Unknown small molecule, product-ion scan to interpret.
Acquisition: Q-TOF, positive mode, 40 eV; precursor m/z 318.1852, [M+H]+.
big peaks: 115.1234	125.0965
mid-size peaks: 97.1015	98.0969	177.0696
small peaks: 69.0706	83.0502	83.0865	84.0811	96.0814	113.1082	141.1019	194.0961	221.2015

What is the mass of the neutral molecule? 317.1773
Determine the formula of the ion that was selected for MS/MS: C14H28N3O3S+
What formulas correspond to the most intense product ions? 125.0965 C8H13O+, 115.1234 C6H15N2+, 98.0969 C6H12N+, 97.1015 C7H13+, 83.0865 C6H11+
m/z 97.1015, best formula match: C7H13+
What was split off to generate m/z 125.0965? C6H15N3O2S
Deduce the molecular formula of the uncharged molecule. C14H27N3O3S
Rings/DBs: 3
What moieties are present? amide; sulfonamide; piperidine
SMILES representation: CC1(C)C(C(=O)N2CCCC(CNS(N)(=O)=O)C2)C1(C)C
